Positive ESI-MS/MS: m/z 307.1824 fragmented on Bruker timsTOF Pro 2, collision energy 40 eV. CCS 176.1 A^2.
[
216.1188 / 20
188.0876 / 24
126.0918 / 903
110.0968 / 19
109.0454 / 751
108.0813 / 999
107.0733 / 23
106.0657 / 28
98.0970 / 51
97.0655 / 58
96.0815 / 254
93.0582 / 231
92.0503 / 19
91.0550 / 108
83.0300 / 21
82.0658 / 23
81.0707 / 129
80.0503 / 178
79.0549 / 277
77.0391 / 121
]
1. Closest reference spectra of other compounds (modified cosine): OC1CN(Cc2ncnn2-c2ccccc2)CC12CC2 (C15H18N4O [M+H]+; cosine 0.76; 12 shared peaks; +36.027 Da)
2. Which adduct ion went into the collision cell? [M+H]+
3. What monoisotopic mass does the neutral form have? 306.1744
4. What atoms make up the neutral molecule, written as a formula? C17H23FN2O2
5. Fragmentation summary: 126.0918 C7H12NO+, 109.0454 C7H6F+, 108.0813 C7H10N+, 98.0970 C6H12N+, 97.0655 C6H9O+, 96.0815 C6H10N+, 81.0707 C6H9+, 77.0391 C6H5+
6. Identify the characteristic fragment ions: 109.0454 = fluorobenzyl; 77.0391 = phenyl
7. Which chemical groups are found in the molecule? amide, alcohol, tertiary amine, benzene ring, pyrrolidine, aryl fluoride
8. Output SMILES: CCN(Cc1cccc(F)c1)C(=O)CN1CC(O)C2(CC2)C1
